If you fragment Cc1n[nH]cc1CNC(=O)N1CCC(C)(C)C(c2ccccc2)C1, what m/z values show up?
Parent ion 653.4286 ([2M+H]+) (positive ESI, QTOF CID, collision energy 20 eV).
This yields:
# major, >30%
327.2188 [C19H27N4O+]
# moderate, 5-30%
245.1650 [C15H21N2O+]
Collision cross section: 257.9
